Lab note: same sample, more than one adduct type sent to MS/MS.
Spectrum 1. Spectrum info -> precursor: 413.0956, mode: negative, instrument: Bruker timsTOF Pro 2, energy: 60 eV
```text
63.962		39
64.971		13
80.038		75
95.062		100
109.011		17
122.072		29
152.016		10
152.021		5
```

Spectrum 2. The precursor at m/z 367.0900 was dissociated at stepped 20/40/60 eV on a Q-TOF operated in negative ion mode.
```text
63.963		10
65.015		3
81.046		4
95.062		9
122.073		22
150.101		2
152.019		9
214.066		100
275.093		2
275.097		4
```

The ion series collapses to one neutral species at 368.0974 from 413.0956 as [M+HCOO]-; 368.0973 from 367.0900 as [M-H]-.
{"formula": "C15H20N4O3S2", "fragments": "from the [M-H]- precursor, 214.066 C8H12N3O2S-, 152.019 C7H6NOS-, 122.073 C6H8N3-, 95.062 C5H7N2-, 63.963 O2S-", "smiles": "Cn1cc(C2CS(=O)(=O)CCN2C(=O)NCCc2ccsc2)cn1"}
